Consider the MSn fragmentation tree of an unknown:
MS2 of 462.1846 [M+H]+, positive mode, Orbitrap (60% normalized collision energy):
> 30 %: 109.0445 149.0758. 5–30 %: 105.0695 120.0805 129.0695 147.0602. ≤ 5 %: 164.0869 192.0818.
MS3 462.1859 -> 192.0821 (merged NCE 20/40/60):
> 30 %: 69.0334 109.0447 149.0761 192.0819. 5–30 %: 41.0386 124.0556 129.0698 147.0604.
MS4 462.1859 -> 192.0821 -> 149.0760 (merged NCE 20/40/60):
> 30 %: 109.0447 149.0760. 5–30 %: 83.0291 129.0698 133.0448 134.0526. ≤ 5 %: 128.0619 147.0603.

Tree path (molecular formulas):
C23H29FN3O4S+ -(C12H18N2O3S)-> C11H11FNO+ -(CHNO)-> C10H10F+
1. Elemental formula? C23H28FN3O4S
2. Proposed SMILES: O=C(NCc1ccccc1CS(=O)(=O)N1CCOCC1)N1CCCC1c1ccc(F)cc1
